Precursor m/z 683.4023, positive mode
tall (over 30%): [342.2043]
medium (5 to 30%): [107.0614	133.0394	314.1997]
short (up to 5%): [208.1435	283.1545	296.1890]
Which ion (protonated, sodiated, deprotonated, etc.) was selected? [2M+H]+
Deduce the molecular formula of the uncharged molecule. C17H23N7O
Which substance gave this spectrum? 3-methyl-N-[3-(2,3,3-trimethylbutyl)-1H-pyrazol-5-yl]-3H-[1,2,3]triazolo[4,5-b]pyridine-6-carboxamide
What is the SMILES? CC(Cc1cc(NC(=O)c2cnc3c(c2)nnn3C)[nH]n1)C(C)(C)C
MS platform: Bruker timsTOF Pro 2
Energy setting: 20/40/60 eV combined
CCS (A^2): 284.5
